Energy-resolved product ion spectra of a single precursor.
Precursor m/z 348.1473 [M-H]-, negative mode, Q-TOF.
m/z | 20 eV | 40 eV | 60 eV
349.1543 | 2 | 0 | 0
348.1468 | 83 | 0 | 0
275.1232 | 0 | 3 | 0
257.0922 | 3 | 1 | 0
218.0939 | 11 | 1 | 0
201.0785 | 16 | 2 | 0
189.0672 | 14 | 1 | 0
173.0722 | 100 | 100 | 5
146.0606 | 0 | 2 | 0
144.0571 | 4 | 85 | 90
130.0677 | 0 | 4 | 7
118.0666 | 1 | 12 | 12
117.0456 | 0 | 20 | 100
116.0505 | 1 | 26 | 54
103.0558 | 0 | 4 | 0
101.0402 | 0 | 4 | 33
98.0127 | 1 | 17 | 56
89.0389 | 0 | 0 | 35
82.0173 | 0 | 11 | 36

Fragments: 201.0785 C10H9N4O-; 189.0672 C10H9N2O2-; 173.0722 C10H9N2O-; 144.0571 C8H6N3-; 118.0666 C8H8N-; 116.0505 C8H6N-; 101.0402 C8H5-; 89.0389 C7H5-
Formula: C19H19N5O2
Smiles: c1ccccc1CC(NC(=O)Cn1cc(-c2ccccc2)nn1)C(N)=O
